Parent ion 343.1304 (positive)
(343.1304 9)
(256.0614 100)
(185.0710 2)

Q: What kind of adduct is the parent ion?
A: [M+H]+
Q: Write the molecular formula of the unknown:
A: C13H21F3N2O3S
Q: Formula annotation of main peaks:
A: 256.0614 C9H13F3NO2S+
Q: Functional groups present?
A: amide; sulfone; tertiary amine; pyrrolidine; trifluoromethyl
Q: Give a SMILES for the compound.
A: CC(C)NC(=O)CN1CC2C(C(F)(F)F)(CCCS2(=O)=O)C1
Q: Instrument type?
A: Orbitrap ID-X
Q: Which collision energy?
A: NCE 30
